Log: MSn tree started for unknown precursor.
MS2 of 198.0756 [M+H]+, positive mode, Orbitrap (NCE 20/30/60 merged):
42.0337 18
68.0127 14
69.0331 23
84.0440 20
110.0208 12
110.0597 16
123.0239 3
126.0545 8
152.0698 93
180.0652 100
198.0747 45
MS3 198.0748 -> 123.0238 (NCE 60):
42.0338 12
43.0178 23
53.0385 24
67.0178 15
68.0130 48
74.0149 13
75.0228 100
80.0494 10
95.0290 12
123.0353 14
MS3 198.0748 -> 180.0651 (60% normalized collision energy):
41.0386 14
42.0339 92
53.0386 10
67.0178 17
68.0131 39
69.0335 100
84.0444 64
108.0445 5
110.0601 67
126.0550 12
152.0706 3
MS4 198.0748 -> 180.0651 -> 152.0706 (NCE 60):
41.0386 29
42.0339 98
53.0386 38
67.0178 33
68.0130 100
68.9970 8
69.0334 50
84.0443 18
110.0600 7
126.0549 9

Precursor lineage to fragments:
C9H12NO4+ -(H2O)-> C9H10NO3+ -(CO)-> C8H10NO2+
FORMULA	C9H11NO4
CLASS	Organic acids and derivatives > Carboxylic acids and derivatives
NAME	2-(4-hydroxy-6-methyl-2-oxopyridin-1(2H)-yl)propanoic acid
SMILES	Cc1cc(O)cc(=O)n1C(C)C(=O)O
